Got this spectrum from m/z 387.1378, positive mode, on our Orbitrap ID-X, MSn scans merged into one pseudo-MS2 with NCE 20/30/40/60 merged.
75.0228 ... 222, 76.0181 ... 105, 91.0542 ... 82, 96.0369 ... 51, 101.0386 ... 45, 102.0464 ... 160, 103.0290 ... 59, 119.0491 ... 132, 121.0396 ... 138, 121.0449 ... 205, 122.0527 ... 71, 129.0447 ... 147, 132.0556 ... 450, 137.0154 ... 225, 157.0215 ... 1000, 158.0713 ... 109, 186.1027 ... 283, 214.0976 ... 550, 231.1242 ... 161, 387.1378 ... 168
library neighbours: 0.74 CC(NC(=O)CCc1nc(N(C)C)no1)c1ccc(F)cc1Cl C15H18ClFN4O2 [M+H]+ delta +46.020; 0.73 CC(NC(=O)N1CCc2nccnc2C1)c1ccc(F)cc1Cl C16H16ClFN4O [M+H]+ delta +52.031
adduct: [M+H]+
formula: C20H20ClFN4O
fragments: 214.0976 C12H12N3O+; 157.0215 C8H7ClF+; 132.0556 C7H6N3+
diagnostic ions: 91.0542 = benzyl/tropylium
groups: amide; nitrile; benzene ring; pyridine; piperidine; aryl fluoride; aryl chloride
smiles: CC(NC(=O)C1CCN(c2ccc(C#N)cn2)CC1)c1ccc(Cl)c(F)c1
